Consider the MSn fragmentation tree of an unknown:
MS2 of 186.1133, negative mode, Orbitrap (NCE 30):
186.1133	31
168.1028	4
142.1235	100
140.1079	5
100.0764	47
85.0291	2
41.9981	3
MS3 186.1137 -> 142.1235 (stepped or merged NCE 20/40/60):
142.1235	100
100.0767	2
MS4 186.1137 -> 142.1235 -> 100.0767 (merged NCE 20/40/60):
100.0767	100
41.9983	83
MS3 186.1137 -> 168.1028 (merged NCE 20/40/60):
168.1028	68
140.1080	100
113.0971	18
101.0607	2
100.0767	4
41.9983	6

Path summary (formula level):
C9H16NO3- -(CO2)-> C8H16NO- -(C3H6)-> C5H10NO-
C9H16NO3- -(H2O)-> C9H14NO2-
Ion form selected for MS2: [M-H]-. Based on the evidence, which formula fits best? C9H17NO3. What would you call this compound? Pivagabine. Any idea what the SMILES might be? CC(C)(C)C(=O)NCCCC(=O)O.
